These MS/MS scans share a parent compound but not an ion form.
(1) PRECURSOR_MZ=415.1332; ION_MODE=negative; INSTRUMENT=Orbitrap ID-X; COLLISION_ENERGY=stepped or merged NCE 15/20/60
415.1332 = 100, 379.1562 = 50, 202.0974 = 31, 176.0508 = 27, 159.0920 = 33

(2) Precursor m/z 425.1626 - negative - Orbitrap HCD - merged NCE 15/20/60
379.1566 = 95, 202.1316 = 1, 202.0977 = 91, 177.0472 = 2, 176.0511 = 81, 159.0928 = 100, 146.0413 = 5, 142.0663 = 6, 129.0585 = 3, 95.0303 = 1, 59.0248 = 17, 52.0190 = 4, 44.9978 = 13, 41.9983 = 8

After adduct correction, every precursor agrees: 380.1638 from 415.1332 as [M+Cl]-; 380.1644 from 425.1626 as [M+HCOO]-.
1. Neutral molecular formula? C21H21FN4O2
2. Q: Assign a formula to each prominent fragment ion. from the [M+HCOO]- precursor, 379.1566 C21H20FN4O2-; 202.0977 C11H12N3O-; 159.0928 C10H11N2-; 59.0248 CH3N2O-; 41.9983 CNO-
3. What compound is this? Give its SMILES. O=C(NCCc1c[nH]c2ccccc12)NC1CC(=O)N(c2ccc(F)cc2)C1
